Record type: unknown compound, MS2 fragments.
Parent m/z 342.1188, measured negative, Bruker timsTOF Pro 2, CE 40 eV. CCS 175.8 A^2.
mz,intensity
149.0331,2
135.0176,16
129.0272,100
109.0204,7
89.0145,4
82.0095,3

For [M-H]- the neutral molecule weighs 342.1188 + 1.0073 = 343.1261.
Taking C14H16F3N5O2 from the 61 candidates at 10 ppm (+1.4 ppm error, RDBE 8).
How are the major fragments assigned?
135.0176 C4H2F3N2-, loss of C10H13N3O2
129.0272 C5H3F2N2-, loss of C9H12FN3O2
109.0204 C5H2FN2-, loss of C9H13F2N3O2
89.0145 C5HN2-, loss of C9H14F3N3O2
Cleavage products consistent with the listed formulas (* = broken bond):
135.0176 *n1ccc(C(F)(F)F)n1
Taken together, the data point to Cn1nccc1C1OCCC1NC(=O)Cn1ccc(C(F)(F)F)n1 (C14H16F3N5O2).
